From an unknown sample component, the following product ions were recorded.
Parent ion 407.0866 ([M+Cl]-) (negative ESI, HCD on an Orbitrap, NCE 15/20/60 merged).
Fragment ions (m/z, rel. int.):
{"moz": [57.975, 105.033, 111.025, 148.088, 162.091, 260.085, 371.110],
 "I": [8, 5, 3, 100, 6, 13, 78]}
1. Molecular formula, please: C17H17FN6OS
2. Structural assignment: n1nc2sc(-c3cc(CC(C)C)[nH]n3)nn2c1COc1ccc(F)cc1
